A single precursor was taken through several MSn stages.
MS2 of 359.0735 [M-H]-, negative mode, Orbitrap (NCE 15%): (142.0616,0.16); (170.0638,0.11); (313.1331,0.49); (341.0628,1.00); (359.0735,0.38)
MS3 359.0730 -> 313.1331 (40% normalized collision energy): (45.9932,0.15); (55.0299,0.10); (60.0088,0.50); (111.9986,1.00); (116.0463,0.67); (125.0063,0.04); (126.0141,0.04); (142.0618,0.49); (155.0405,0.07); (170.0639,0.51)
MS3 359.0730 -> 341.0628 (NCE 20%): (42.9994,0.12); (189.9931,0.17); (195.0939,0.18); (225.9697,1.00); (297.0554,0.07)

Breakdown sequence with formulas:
C14H18BCl2N2O4- -(H2O)-> C14H16BCl2N2O3-
{"formula": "C14H19BCl2N2O4", "class": "Benzenoids > Benzene and substituted derivatives > Benzoic acids and derivatives", "smiles": "CC(C)CC(NC(=O)CNC(=O)c1cc(Cl)ccc1Cl)B(O)O", "name": "Ixazomib"}
